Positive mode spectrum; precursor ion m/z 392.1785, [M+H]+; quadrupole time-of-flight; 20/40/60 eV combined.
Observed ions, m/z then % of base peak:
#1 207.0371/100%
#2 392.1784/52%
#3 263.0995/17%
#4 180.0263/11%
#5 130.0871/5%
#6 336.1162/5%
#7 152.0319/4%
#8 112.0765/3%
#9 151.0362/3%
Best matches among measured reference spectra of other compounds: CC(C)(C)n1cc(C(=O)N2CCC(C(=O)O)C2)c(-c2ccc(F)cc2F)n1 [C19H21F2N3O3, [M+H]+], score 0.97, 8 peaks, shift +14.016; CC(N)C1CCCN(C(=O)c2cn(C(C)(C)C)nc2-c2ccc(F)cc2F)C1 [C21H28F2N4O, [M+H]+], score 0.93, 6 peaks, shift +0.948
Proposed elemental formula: C20H23F2N3O3
Which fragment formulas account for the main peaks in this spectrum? 336.1162 C16H16F2N3O3+; 263.0995 C14H13F2N2O+; 207.0371 C10H5F2N2O+; 130.0871 C6H12NO2+
Molecular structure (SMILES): OC(=O)C1CCN(C(=O)c2cn(C(C)(C)C)nc2-c2ccc(F)cc2F)CC1
